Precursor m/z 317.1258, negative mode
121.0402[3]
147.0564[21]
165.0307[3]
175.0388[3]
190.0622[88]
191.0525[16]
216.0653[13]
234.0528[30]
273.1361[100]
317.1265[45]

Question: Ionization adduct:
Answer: [M-H]-
Question: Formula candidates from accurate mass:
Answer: C15H18N4O4 (+0.9 ppm), C8H24ClN6O3P (-1.7 ppm), C12H25ClF2N2OS (-4.2 ppm), C9H20F2N4O6 (-6.3 ppm); 45 CHNOPSFCl formulas within 10 ppm
Question: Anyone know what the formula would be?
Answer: C15H18N4O4
Question: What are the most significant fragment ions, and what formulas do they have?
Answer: 273.1361 C14H17N4O2-; 147.0564 C8H7N2O-
Question: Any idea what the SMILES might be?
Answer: CC(NC(=O)c1ccnc(C(=O)O)c1)c1nc(C(C)(C)C)no1
Question: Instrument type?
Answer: Bruker timsTOF Pro 2
Question: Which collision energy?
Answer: 20 eV
Question: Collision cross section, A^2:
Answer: 182.8
